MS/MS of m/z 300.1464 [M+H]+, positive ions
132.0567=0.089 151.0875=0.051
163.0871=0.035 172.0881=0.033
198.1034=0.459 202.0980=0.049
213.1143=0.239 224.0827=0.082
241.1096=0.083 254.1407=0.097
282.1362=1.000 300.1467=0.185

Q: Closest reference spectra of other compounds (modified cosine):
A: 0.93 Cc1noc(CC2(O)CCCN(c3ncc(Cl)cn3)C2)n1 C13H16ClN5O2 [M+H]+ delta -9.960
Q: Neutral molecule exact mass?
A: 299.1382
Q: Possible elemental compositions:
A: C15H17N5O2 (+3.0 ppm), C11H25NO6S (-3.8 ppm), C7H22ClN9S (-5.4 ppm); 26 CHNOPSFCl formulas within 10 ppm
Q: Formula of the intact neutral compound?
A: C15H17N5O2
Q: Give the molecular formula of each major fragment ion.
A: 282.1362 C15H16N5O+, 213.1143 C12H13N4+, 198.1034 C12H12N3+
Q: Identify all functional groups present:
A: alcohol, nitrile, pyridine, piperidine
Q: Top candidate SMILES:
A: Cc1noc(CC2(O)CCCN(c3cccc(C#N)n3)C2)n1
Q: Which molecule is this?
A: 6-{3-hydroxy-3-[(3-methyl-1,2,4-oxadiazol-5-yl)methyl]piperidin-1-yl}pyridine-2-carbonitrile
Q: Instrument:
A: Bruker timsTOF Pro 2
Q: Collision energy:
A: 20 eV
Q: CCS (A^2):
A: 165.5
